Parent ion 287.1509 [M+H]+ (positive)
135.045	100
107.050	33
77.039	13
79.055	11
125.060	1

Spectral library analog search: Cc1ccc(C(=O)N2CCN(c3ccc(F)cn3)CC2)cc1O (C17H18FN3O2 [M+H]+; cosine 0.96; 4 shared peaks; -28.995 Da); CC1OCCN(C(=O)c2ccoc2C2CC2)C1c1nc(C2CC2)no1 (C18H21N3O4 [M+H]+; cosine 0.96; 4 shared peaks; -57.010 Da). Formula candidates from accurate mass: C7H20ClFN8O (+1.3 ppm), C15H18N4O2 (+2.3 ppm), C10H24FN2O4P (-7.5 ppm); 23 CHNOPSFCl formulas within 10 ppm. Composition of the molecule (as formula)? C15H18N4O2. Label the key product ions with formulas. 135.045 C8H7O2+, 107.050 C7H7O+, 79.055 C6H7+, 77.039 C6H5+. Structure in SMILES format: Cc1nc(C2CCN(C(=O)c3ccc(C)c(O)c3)C2)n[nH]1. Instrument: Bruker timsTOF Pro 2. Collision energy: 40 eV. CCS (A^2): 169.7.
